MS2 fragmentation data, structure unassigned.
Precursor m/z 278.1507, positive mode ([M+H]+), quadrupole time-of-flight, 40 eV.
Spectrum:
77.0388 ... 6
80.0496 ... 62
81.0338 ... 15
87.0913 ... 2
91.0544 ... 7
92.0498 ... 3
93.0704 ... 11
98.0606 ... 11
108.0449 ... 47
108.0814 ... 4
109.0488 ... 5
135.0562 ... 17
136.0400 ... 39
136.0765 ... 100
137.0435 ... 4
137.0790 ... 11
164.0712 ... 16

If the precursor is [M+H]+, then M = 278.1507 - 1.0073 = 277.1434 Da.
How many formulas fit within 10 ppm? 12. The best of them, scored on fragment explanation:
C14H19N3O3 +2.8 ppm, 95%
C9H20ClN7O +5.9 ppm, 33%
C8H20N7O2P +6.5 ppm, 81%
Fragment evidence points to C14H19N3O3; deviation +2.8 ppm, 7 rings plus double bonds.
Observed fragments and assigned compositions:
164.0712 C9H10NO2+, loss of C5H10N2O
136.0765 C8H10NO+, loss of C6H10N2O2
136.0400 C7H6NO2+, loss of C7H14N2O
135.0562 C7H7N2O+, loss of C7H13NO2
108.0449 C6H6NO+, loss of C8H14N2O2
81.0338 C5H5O+, loss of C9H15N3O2
80.0496 C5H6N+, loss of C9H14N2O3
Pieces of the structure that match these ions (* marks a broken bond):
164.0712 *C(=O)Cc1cccc(OCC)n1
136.0765 *Cc1cccc(OCC)n1
136.0400 *Oc1cccc(CC(*)=O)n1
135.0562 *NC(=O)Cc1cccc(*)n1
Identified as C(C(=O)NC1(C)CCNC1=O)c1cccc(OCC)n1 (molecular formula C14H19N3O3).
